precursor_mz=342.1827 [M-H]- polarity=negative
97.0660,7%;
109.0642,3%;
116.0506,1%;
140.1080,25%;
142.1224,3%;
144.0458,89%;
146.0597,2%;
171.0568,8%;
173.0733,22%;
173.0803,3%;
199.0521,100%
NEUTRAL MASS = 343.1896
CANDIDATE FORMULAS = C19H25N3O3 (+1.1 ppm), C16H29ClF3NO (+2.9 ppm), C14H31F2N3S2 (-8.1 ppm); 38 CHNOPSFCl formulas within 10 ppm
FORMULA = C19H25N3O3
FRAGMENTS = 199.0521 C11H7N2O2-; 173.0733 C10H9N2O-; 171.0568 C10H7N2O-; 144.0458 C9H6NO-; 142.1224 C8H16NO-; 140.1080 C8H14NO-; 109.0642 C7H9O-; 97.0660 C6H9O-
SMILES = c1ccc2[nH]c(=O)cc(CNC(=O)N(C)CC3CCCCC3O)c2c1
INSTRUMENT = Bruker timsTOF Pro 2
COLLISION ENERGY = 40 eV
CCS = 182.9
